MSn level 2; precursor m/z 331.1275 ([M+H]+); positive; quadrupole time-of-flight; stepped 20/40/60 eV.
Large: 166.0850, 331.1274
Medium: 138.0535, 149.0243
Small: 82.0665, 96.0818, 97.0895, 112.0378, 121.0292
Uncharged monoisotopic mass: 330.1191
Which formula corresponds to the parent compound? C15H17F3N2O3
Which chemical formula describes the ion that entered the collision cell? C15H18F3N2O3+
In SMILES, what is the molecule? CN1CC(NC(=O)c2cccc3c2OCO3)CCC1C(F)(F)F
